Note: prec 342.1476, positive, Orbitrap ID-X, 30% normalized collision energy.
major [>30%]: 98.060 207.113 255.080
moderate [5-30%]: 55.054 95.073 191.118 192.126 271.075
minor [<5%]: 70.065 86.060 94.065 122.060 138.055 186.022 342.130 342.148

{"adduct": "[M+H]+", "neutral_mass": "341.1409", "formula": "C15H23N3O4S", "precursor_ion": "C15H24N3O4S+", "diagnostic_ions": "70.065 = pyrrolinium (proline/pyrrolidine immonium)", "smiles": "Cc1c(S(=O)(=O)N2CCOCC2)cc(C(=O)N2CCCC2)n1C", "name": "4-{[1,2-DIMETHYL-5-(PYRROLIDINE-1-CARBONYL)-1H-PYRROL-3-YL]SULFONYL}MORPHOLINE"}
